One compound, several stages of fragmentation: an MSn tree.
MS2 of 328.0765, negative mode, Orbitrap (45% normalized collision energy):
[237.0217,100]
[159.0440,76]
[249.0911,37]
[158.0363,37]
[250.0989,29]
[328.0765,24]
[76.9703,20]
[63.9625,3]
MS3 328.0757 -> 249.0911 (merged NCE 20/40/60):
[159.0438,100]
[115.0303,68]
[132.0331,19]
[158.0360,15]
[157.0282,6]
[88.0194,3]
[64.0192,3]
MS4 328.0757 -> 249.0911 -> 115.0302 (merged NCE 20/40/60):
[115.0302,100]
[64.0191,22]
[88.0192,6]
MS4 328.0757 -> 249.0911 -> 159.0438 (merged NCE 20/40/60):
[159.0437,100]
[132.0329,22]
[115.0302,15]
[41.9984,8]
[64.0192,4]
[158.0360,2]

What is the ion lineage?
C16H14N3O3S- -(CH3O2S)-> C15H11N3O- -(C8H8NO)-> C7H3N2-
C16H14N3O3S- -(CH3O2S)-> C15H11N3O- -(C7H6)-> C8H5N3O-
Which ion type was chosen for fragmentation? [M-H]-. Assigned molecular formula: C16H15N3O3S. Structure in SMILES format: CS(=O)(=O)Nc1ccc2ncn(Cc3ccccc3)c(=O)c2c1. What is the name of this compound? N-(3-benzyl-4-oxo-3,4-dihydroquinazolin-6-yl)methanesulfonamide.
